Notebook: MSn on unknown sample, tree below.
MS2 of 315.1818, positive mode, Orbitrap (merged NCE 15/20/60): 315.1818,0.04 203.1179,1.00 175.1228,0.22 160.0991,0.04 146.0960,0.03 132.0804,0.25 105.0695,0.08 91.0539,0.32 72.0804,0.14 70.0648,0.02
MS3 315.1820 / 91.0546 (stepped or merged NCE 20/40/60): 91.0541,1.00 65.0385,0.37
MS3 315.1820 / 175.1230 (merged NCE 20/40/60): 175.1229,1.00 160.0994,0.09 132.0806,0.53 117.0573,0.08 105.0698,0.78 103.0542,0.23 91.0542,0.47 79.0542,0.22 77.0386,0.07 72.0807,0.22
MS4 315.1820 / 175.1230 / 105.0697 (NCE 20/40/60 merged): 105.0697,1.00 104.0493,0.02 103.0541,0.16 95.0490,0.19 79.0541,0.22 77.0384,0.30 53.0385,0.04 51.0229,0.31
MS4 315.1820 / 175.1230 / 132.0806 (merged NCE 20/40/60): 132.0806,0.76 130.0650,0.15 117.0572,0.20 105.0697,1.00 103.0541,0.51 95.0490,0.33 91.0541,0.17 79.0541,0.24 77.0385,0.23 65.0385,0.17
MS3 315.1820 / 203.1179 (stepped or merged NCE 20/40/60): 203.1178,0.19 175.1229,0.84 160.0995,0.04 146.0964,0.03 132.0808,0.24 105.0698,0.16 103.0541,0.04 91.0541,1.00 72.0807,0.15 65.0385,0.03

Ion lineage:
C17H23N4O2+, minus C10H16N4O2 gives C7H7+
C17H23N4O2+, minus C6H8N2O2 gives C11H15N2+, minus C3H6N2 gives C8H9+
C17H23N4O2+, minus C6H8N2O2 gives C11H15N2+, minus C2H5N gives C9H10N+
C17H23N4O2+, minus C5H8N2O gives C12H15N2O+
adduct: [M+H]+
formula: C17H22N4O2
smiles: n1c(C(C)C)noc1CN1CCN(Cc2ccccc2)C(=O)C1
